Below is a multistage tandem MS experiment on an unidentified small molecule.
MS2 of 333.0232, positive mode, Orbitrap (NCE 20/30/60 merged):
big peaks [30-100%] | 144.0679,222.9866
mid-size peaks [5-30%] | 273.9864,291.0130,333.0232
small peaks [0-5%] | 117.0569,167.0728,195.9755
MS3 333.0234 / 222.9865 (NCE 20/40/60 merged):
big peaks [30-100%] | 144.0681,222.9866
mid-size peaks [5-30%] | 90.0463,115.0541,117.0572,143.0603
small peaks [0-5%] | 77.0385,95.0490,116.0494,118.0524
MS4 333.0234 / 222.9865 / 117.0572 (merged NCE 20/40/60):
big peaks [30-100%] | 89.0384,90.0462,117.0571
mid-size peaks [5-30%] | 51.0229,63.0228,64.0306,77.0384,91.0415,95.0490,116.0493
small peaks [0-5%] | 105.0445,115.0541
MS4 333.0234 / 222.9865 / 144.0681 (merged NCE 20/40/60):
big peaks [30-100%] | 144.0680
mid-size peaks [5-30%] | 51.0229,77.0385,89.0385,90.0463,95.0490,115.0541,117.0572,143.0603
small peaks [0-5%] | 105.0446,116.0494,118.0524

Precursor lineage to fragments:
C15H14BrN2O2+, minus C6H6O2 gives C9H8BrN2+, minus CHBrN gives C8H7N+
C15H14BrN2O2+, minus C6H6O2 gives C9H8BrN2+, minus Br gives C9H8N2+
ADDUCT	[M+H]+
FORMULA	C15H13BrN2O2
SMILES	CC(=O)N1N=C(c2ccc(Br)cc2)CC1c1ccco1
NAME	1-acetyl-3-(4-bromophenyl)-5-(2-furyl)-4,5-dihydro-1H-pyrazole
